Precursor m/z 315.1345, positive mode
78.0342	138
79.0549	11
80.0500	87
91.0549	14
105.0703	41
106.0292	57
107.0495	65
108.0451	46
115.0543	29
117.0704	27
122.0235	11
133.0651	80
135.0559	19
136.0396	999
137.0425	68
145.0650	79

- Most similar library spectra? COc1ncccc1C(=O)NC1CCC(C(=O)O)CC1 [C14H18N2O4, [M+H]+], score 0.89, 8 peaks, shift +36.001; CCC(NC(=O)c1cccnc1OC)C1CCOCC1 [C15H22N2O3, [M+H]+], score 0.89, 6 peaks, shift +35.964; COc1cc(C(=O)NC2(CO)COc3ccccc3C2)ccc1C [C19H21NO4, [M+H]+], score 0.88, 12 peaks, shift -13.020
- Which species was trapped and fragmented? [M+H]+
- Elemental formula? C17H18N2O4
- Fragmentation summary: 136.0396 C7H6NO2+; 80.0500 C5H6N+; 78.0342 C5H4N+
- What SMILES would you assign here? COc1ncccc1C(=O)NC1(CO)COc2ccccc2C1
- Which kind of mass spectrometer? Bruker timsTOF Pro 2
- CE: 40 eV
